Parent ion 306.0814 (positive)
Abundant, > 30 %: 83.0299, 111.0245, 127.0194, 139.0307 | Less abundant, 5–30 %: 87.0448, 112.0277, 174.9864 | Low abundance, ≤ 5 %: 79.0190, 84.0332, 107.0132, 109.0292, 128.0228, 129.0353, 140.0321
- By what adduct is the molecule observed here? [M+H]+
- Chemical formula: C12H16FNO5S
- Groups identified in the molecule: carboxylic acid; sulfonamide; benzene ring; aryl fluoride
- Elucidated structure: CN(C)S(=O)(=O)c1ccc(OCCCC(=O)O)c(F)c1
- Which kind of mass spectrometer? Bruker timsTOF Pro 2
- Which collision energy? 40 eV
- Collision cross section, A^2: 165.3
